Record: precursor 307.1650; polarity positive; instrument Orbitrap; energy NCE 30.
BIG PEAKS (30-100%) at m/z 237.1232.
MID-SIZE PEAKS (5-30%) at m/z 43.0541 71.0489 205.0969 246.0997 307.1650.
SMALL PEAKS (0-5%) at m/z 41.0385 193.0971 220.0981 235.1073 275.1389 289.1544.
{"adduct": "[M+H]+", "formula": "C16H22N2O4", "fragments": "246.0997 C13H14N2O3+; 237.1232 C12H17N2O3+; 71.0489 C4H7O+", "rdbe": "7", "smiles": "CCCC(=O)Nc1cc(C(=O)OC)ccc1N1CCOCC1"}
